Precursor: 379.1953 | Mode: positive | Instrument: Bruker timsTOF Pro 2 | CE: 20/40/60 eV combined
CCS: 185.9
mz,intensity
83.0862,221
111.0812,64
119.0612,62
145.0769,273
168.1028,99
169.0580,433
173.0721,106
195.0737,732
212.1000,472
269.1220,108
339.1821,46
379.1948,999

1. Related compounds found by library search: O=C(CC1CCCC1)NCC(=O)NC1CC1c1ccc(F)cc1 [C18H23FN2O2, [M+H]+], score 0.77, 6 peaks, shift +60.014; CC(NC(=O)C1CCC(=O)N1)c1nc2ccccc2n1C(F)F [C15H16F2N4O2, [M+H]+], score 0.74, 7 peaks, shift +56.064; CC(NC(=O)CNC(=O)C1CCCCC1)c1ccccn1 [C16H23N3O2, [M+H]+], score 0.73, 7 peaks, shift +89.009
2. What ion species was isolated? [M+H]+
3. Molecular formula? C19H24F2N4O2
4. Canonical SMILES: CC(NC(=O)CNC(=O)C1CCCCC1)c1nc2ccccc2n1C(F)F
